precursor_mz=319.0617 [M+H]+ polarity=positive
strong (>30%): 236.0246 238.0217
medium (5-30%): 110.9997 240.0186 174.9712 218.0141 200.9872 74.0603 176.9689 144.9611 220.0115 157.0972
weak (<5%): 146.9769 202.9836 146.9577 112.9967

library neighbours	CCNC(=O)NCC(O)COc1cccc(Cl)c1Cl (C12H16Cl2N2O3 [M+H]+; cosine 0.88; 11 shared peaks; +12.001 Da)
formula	C13H16Cl2N2O3
precursor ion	C13H17Cl2N2O3+
fragments	236.0246 C9H12Cl2NO2+, 218.0141 C9H10Cl2NO+, 200.9872 C9H7Cl2O+, 174.9712 C7H5Cl2O+, 157.0972 C7H13N2O2+, 144.9611 C6H3Cl2+, 110.9997 C6H4Cl+, 74.0603 C3H8NO+
smiles	C=CCNC(=O)NCC(O)COc1cccc(Cl)c1Cl
instrument	Bruker timsTOF Pro 2
collision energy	stepped 20/40/60 eV
ccs	169.1
